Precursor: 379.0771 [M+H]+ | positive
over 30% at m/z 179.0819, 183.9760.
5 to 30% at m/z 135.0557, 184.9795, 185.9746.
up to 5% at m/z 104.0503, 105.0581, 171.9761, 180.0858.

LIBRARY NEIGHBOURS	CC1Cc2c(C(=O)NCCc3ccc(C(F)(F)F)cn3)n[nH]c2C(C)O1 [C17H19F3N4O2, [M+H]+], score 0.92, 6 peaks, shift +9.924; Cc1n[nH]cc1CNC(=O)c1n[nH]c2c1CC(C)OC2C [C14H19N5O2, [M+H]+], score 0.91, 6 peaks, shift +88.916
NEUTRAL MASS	378.0691
FORMULA	C16H19BrN4O2
FRAGMENTS	183.9760 C7H7BrN+; 179.0819 C9H11N2O2+; 135.0557 C7H7N2O+
SMILES	CC1Cc2c(C(=O)NCCc3ccncc3Br)n[nH]c2C(C)O1
INSTRUMENT	Bruker timsTOF Pro 2
COLLISION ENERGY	40 eV
CCS	183.3
